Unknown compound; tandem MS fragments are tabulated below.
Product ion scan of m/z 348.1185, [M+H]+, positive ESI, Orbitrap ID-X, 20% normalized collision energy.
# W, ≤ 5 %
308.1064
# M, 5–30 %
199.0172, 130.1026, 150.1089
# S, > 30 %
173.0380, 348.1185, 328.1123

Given [M+H]+, one obtains M = 348.1185 - 1.0073 = 347.1112 Da.
Neutral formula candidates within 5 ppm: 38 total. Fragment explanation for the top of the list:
C14H19F2N3O3S -0.9 ppm, 100%
C17H15F6N +1.0 ppm, 91%
C12H13F4N7O -1.6 ppm, 97%
C15H12F3N7 +1.7 ppm, 87%
C17H18FN3O2S +2.4 ppm, 70%
The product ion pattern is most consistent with C14H19F2N3O3S (mass error -0.9 ppm, RDBE 6).
Top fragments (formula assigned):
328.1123 C14H19FN3O3S+, loss of hydrogen fluoride (FH)
308.1064 C14H18N3O3S+, loss of F2H2
199.0172 C7H7N2O3S+, loss of C7H13F2N
173.0380 C6H9N2O2S+, loss of C8H11F2NO
150.1089 C7H14F2N+, loss of C7H6N2O3S
130.1026 C7H13FN+, loss of C7H7FN2O3S
The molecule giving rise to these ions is FC1(F)CCC(CCNC(=O)Nc2cc(S(C)(=O)=O)ccn2)C1 (C14H19F2N3O3S).
